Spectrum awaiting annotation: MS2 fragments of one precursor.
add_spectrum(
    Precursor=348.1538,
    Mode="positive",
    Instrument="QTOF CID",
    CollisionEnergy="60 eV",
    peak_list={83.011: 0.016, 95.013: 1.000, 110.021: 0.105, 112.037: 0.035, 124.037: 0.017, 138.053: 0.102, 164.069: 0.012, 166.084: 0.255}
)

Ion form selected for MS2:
[M+H]+
Neutral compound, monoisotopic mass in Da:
347.1457
List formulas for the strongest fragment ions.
166.084 C7H11F3N+; 110.021 C3H3F3N+; 95.013 C5H3O2+
What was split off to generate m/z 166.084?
C8H10N2O3
Formula:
C15H20F3N3O3
Putative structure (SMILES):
CC(NC(=O)c1ccoc1)C(=O)NC1CCCN(CC(F)(F)F)C1
